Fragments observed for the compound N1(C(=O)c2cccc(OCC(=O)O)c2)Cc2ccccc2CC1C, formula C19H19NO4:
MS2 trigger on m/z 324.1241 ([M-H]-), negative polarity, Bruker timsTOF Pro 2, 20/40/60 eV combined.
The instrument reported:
[92.028,5] [93.036,11] [136.041,9] [266.119,100] [280.135,2] [324.125,16]
CCS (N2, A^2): 177.8
